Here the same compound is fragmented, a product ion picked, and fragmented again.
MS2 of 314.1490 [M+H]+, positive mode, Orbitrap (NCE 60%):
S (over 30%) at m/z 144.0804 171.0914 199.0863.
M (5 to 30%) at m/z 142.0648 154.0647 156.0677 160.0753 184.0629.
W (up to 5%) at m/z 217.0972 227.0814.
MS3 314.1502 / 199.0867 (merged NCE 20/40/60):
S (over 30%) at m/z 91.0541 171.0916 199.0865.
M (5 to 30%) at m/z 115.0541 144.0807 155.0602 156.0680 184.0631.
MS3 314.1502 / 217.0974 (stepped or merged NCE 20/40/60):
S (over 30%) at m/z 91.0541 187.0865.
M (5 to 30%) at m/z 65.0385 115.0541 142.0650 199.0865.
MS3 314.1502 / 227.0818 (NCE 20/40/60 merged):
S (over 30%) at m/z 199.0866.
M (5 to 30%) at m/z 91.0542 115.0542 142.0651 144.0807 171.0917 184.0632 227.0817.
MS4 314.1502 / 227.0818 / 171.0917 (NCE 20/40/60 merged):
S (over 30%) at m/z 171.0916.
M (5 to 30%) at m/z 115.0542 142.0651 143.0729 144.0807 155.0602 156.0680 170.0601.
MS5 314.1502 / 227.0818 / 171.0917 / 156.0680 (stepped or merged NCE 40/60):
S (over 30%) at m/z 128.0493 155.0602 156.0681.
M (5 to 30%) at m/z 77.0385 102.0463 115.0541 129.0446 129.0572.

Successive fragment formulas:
C17H20N3O3+, minus C5H9NO2 gives C12H11N2O+
C17H20N3O3+, minus C4H9NO gives C13H11N2O2+, minus C2O2 gives C11H11N2+, minus CH3 gives C10H8N2+
FORMULA	C17H19N3O3
SMILES	Cc1ccccc1-c1ccc(=O)n(CC(=O)N2CCOCC2)n1
